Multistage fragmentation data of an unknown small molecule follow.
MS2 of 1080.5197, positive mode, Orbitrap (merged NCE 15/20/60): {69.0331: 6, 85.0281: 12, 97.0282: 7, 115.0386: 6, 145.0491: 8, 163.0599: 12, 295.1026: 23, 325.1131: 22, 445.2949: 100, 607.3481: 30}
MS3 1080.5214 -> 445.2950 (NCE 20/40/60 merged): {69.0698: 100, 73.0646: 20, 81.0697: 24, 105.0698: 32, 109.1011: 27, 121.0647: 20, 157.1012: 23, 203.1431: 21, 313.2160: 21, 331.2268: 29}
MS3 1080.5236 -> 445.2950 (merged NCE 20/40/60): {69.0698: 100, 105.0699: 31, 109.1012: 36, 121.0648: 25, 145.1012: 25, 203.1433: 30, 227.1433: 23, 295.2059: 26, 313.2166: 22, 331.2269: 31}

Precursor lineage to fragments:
C50H82NO24+ -(C23H41NO19)-> C27H41O5+
C50H82NO24+ -(C23H41NO19)-> C27H41O5+
ADDUCT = [M+NH4]+
FORMULA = C50H78O24
CLASS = Steroidal glycosides
NP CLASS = Terpenoids; Steroids; Spirostane steroids
SMILES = CC1CCC2(OC1)OC1CC3C4CCC5CC(OC6OC(CO)C(OC7OC(CO)C(O)C(OC8OCC(O)C(O)C8O)C7OC7OC(CO)C(O)C(O)C7O)C(O)C6O)C(O)CC5(C)C4=CC(=O)C3(C)C1C2C
MAIN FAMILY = Asparagaceae
